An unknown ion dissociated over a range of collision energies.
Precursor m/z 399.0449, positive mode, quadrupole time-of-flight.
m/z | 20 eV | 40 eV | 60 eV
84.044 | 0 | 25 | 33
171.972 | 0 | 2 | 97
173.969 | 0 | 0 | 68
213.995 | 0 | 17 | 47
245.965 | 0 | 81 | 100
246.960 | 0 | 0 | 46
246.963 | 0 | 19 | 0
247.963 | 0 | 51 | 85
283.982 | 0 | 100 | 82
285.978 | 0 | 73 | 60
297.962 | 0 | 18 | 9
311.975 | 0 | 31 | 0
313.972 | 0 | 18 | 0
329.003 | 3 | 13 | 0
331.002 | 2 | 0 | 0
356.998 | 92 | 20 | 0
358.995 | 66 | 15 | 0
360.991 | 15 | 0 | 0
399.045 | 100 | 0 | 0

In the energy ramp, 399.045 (C16H17Cl2N4O2S+) starts as the base peak and 245.965 (C8H6Cl2N3S+) ends as it.
Question: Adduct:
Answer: [M+H]+
Question: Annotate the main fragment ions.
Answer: 356.998 C13H11Cl2N4O2S+; 329.003 C12H11Cl2N4OS+; 311.975 C12H8Cl2N3OS+; 297.962 C11H6Cl2N3OS+; 283.982 C11H8Cl2N3S+; 245.965 C8H6Cl2N3S+; 84.044 C4H6NO+
Question: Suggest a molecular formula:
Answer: C16H16Cl2N4O2S
Question: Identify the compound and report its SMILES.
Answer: CC(C)n1c(SC2CCC(=O)NC2=O)nnc1-c1ccc(Cl)cc1Cl
